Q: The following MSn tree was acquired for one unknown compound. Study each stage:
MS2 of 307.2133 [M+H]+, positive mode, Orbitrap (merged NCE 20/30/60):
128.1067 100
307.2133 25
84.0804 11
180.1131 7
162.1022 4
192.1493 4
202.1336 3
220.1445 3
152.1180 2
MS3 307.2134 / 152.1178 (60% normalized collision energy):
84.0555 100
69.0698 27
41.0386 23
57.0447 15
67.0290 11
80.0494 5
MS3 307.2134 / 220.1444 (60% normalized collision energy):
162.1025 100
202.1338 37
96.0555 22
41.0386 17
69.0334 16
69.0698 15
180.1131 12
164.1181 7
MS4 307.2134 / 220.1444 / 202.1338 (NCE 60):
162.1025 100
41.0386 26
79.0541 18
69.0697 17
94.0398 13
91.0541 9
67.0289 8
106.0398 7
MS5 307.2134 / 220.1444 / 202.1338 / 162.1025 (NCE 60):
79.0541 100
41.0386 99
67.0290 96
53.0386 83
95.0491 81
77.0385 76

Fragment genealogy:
C16H27N4O2+, minus C8H13NO2 gives C8H14N3+
C16H27N4O2+, minus C4H9NO gives C12H18N3O+, minus H2O gives C12H16N3+, minus C3H4 gives C9H12N3+
Q: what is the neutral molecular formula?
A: C16H26N4O2
Q: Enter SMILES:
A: CC(C)(C(=O)Nc1cc(C2CCCC2)[nH]n1)N1CCOCC1
